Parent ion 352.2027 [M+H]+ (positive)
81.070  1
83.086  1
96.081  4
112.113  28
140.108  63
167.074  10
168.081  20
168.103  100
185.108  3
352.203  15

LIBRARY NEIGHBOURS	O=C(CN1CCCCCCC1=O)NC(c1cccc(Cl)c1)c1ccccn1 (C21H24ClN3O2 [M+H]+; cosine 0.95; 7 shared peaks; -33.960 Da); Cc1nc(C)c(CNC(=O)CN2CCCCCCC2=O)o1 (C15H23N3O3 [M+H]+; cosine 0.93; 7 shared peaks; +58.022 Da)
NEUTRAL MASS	351.1947
FORMULA	C21H25N3O2
FRAGMENTS	168.103 C9H14NO2+; 168.081 C12H10N+; 167.074 C12H9N+; 140.108 C8H14NO+; 112.113 C7H14N+
RDBE	11
GROUPS	amide; lactam; benzene ring; pyridine
SMILES	O=C(CN1CCCCCCC1=O)NC(c1ccccc1)c1ccccn1
INSTRUMENT	Bruker timsTOF Pro 2
COLLISION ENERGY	stepped 20/40/60 eV
CCS	185.1
